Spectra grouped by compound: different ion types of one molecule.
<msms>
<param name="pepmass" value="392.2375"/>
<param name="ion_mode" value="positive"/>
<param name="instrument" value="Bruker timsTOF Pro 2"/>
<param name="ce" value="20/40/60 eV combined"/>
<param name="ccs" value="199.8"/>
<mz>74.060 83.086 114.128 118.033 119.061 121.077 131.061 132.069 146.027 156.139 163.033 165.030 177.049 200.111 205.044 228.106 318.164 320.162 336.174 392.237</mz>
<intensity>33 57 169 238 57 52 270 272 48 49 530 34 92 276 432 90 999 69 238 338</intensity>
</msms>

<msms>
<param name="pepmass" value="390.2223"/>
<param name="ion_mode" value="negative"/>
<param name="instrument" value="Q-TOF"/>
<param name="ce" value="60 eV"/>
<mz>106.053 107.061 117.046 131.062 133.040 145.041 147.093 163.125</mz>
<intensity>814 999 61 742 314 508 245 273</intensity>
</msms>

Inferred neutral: 391.2302 from 392.2375 as [M+H]+, 391.2296 from 390.2223 as [M-H]-
Question: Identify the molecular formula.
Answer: C21H33N3O2S
Question: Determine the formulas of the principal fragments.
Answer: from the [M-H]- precursor, 145.041 C8H5N2O-; 133.040 C7H5N2O-; 131.062 C8H7N2-; 107.061 C6H7N2-; 106.053 C6H6N2-
Question: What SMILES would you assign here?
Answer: CN(C(=O)CSCC(=O)Nc1ccccc1NC(C)(C)C)C1CCCCC1
